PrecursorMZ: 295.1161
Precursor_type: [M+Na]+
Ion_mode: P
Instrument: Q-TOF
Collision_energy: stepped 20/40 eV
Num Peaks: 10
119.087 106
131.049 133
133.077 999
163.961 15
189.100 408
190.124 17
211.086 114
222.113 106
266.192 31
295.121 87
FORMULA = C14H16N4O2
SMILES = c1(C)nc(CN2CC(C)C(=O)Nc3ccccc32)no1
